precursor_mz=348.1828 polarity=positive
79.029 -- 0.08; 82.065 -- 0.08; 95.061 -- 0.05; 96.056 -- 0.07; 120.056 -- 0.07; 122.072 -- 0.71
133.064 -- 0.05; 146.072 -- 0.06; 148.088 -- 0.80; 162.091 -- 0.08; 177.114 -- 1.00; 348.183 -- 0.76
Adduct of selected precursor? [M+H]+. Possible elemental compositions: C14H26ClF4N3 (+1.1 ppm), C20H21N5O (+2.6 ppm), C17H25N5OS (-7.1 ppm), C13H28ClF2N3O3 (-9.2 ppm); 38 CHNOPSFCl formulas within 10 ppm. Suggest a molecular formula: C20H21N5O. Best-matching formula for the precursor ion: C20H22N5O+. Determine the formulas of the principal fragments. 177.114 C9H13N4+; 148.088 C8H10N3+; 122.072 C6H8N3+; 82.065 C5H8N+; 79.029 C4H3N2+. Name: N-(naphthalen-1-yl)-2-[4-(pyrimidin-2-yl)piperazin-1-yl]acetamide. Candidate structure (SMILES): O=C(CN1CCN(c2ncccn2)CC1)Nc1cccc2ccccc12. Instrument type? Bruker timsTOF Pro 2. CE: 20/40/60 eV combined. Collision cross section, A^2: 187.8.
